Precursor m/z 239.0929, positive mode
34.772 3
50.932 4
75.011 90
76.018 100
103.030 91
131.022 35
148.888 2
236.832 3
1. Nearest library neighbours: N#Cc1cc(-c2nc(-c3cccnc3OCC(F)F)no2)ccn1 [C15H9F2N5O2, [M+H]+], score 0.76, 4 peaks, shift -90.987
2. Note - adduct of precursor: [M+H-CH3OH]+
3. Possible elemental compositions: C14H14N4O2 (+0.6 ppm), C9H15ClN8 (+3.8 ppm), C10H22O6S (-6.9 ppm), C8H16F2N4O4 (-7.9 ppm), C7H19FN6S2 (+8.0 ppm); 23 CHNOPSFCl formulas within 10 ppm
4. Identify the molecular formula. C14H14N4O2
5. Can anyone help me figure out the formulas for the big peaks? 131.022 C7H3N2O+, 103.030 C6H3N2+, 76.018 C5H2N+, 75.011 C5HN+
6. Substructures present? methoxy; nitrile; pyridine
7. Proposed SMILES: c1cc(-c2nc(C(C)(OC)C3CC3)no2)cnc1C#N
8. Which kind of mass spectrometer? Bruker timsTOF Pro 2
9. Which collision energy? 60 eV
10. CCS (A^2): 154.9
